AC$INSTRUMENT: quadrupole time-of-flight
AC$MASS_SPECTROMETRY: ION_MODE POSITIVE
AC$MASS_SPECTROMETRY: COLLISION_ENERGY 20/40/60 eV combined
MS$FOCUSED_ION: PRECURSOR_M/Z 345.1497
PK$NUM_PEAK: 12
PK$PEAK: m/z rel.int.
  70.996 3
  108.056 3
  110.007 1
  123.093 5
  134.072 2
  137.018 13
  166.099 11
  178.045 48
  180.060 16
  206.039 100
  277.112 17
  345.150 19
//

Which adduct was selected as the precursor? [M+H]+. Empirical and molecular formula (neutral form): C16H20N6OS. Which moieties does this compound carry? amide; pyrazole; thiazole. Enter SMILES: c1(-c2cnn(C)c2)nc(C)c(C(=O)NCC(C)Cn2cccn2)s1. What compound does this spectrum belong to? 4-methyl-2-(1-methyl-1H-pyrazol-4-yl)-N-[2-methyl-3-(1H-pyrazol-1-yl)propyl]-1,3-thiazole-5-carboxamide.
